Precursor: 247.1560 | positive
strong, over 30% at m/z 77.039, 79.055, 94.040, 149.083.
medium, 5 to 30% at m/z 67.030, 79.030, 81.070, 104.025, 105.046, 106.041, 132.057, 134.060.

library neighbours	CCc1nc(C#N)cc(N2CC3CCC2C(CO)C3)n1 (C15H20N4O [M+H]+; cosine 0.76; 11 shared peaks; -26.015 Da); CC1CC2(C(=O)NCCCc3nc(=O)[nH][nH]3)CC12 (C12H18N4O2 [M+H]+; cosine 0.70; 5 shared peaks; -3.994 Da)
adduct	[M+H]+
candidate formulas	C13H18N4O (+2.7 ppm), C11H23N2O2P (-4.0 ppm), C13H26S2 (+4.6 ppm); 7 CHNOPSFCl formulas within 10 ppm
formula	C13H18N4O
fragments	149.083 C7H9N4+, 132.057 C7H6N3+, 105.046 C6H5N2+, 79.055 C6H7+, 77.039 C6H5+
groups	alcohol; nitrile; pyrimidine
smiles	CCc1nc(C#N)cc(NC(C)C2(CO)CC2)n1
instrument	Bruker timsTOF Pro 2
collision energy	60 eV
ccs	164.1
